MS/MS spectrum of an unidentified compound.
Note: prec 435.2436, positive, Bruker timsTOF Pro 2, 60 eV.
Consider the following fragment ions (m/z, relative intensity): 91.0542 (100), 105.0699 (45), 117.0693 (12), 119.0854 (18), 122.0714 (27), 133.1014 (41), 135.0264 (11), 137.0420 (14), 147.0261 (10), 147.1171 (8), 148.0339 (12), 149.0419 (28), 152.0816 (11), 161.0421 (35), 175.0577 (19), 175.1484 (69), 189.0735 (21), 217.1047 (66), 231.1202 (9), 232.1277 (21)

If [M+H]+ is correct, the neutral compound is 435.2436 - 1.0073 = 434.2363 Da.
Accurate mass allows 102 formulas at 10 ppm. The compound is C22H34N4O3S (+2.7 ppm, 8 rings plus double bonds).
Fragment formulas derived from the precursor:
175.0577 C11H11S+, loss of C11H24N4O3
152.0816 C7H10N3O+, loss of C15H25NO2S
122.0714 C6H8N3+, loss of C16H27NO3S
91.0542 C7H7+, loss of C15H28N4O3S; benzyl/tropylium
Suggested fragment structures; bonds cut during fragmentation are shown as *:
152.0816 *Cc1nnc(C2CCOC2)[nH]1
Formula C22H34N4O3S - structure CC(C)c1cc(C(C)C)c(S(=O)(=O)NCc2nnc(C3CCOC3)[nH]2)c(C(C)C)c1.
